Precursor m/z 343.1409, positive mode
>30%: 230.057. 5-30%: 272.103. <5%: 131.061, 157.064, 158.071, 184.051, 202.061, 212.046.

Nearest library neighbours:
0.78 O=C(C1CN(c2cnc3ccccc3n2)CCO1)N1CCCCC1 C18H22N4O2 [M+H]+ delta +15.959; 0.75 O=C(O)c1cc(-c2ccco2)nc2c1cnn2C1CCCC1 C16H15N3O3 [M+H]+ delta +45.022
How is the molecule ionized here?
[M+H]+
Which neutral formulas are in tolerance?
C10H18N10O2S (+0.4 ppm), C17H18N4O4 (+2.4 ppm), C17H26O3S2 (+3.8 ppm), C14H28ClFN2S2 (-8.8 ppm); 64 CHNOPSFCl formulas within 10 ppm
What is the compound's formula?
C17H18N4O4
Formula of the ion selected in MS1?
C17H19N4O4+
What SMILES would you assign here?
CC(OC(=O)c1cc(-c2ccco2)nc2c1cnn2C(C)C)C(N)=O
MS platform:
Bruker timsTOF Pro 2
CE:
40 eV
CCS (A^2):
183.3
